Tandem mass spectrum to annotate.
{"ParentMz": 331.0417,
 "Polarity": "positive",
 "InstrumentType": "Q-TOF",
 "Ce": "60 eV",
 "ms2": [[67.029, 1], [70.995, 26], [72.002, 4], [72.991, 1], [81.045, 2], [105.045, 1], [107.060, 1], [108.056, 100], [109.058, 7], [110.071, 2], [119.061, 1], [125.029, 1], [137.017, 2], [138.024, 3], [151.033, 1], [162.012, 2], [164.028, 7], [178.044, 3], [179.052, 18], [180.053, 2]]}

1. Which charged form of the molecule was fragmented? [M+H]+
2. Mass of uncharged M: 330.0342
3. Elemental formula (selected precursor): C15H12ClN4OS+
4. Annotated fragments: 164.028 C7H6N3S+
5. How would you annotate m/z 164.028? C7H6N3S+
6. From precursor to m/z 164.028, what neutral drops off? C8H6ClNO
7. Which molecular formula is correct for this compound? C15H11ClN4OS
8. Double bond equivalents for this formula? 12
9. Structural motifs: nitrile, benzene ring, pyrazole, thiazole, aryl chloride
10. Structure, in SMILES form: Cn1cc(-c2nc(COc3ccc(C#N)cc3Cl)cs2)cn1
